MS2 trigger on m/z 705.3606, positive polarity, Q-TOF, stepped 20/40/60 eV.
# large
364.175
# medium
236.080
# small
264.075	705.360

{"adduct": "[2M+Na]+", "neutral_mass": "341.1852", "formula": "C18H23N5O2", "precursor_ion": "C36H46N10NaO4+", "fragments": "364.175 C18H23N5NaO2+, 236.080 C12H11N3NaO+", "smiles": "CN1CCN(C(=O)C2(NC(=O)c3ccc(C#N)cn3)CCCC2)CC1"}
